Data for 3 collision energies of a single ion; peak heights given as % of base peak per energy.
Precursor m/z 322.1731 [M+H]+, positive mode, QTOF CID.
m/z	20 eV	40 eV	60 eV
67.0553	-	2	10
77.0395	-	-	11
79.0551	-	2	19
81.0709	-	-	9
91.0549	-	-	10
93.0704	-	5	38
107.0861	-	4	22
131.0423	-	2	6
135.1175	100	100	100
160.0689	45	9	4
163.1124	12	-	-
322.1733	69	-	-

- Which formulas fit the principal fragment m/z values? 163.1124 C11H15O+; 160.0689 C6H8F2N3+; 107.0861 C8H11+; 93.0704 C7H9+
- Top-ranked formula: C17H21F2N3O
- Translate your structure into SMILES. O=C(NCc1nccc(C(F)F)n1)C1C2CC3CC(C2)CC1C3
